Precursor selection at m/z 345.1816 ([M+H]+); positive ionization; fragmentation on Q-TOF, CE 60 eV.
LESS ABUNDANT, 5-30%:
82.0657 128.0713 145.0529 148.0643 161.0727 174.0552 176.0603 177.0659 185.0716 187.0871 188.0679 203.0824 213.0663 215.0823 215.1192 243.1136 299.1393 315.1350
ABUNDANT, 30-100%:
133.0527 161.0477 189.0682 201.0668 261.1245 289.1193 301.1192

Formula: C19H24N2O4
Groups: carboxylic acid, benzene ring, pyridine, piperidine
Smiles: c1c(OCC)c(OCC)cc2c(N3CCC(C(=O)O)CC3)ccnc12
